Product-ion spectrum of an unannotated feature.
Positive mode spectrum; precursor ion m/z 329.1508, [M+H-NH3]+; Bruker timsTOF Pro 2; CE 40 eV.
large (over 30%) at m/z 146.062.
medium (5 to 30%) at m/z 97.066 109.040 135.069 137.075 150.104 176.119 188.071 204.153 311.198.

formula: C18H23N3O4
smiles: COCC1(C(N)=O)CCCN1C(=O)c1ccc2c(c1)CCN2C(C)=O
name: 1-(1-acetyl-2,3-dihydro-1H-indole-5-carbonyl)-2-(methoxymethyl)pyrrolidine-2-carboxamide
